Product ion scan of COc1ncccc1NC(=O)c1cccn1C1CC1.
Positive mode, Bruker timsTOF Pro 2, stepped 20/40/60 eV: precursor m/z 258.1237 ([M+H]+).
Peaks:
strong (>30%): 258.124 [C14H16N3O2+] 106.065 [C7H8N+] 151.051 [C7H7N2O2+] 134.060 [C8H8NO+]
medium (5-30%): 79.054 136.027 [C6H4N2O2+] 77.039 [C6H5+] 165.103 78.034 [C5H4N+] 80.052 [C5H6N+] 92.037 [C5H4N2+]
weak (<5%): 108.079 [C7H10N+]
